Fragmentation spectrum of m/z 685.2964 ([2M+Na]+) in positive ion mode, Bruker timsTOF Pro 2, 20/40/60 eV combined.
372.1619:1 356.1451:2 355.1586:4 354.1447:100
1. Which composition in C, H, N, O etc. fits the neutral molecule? C17H21N3O4
2. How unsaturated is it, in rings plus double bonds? 9
